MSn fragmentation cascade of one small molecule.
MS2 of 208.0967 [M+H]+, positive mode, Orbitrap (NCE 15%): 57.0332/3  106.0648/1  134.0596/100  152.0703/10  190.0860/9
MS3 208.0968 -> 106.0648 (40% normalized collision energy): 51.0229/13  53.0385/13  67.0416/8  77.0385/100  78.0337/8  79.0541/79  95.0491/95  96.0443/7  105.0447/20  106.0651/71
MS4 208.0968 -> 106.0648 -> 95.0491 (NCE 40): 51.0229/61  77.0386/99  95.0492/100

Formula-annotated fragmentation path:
C11H14NO3+ -(C4H6O3)-> C7H8N+
Question: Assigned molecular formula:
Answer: C11H13NO3
Question: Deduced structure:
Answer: CCC(=O)Nc1c(C)cccc1C(=O)O
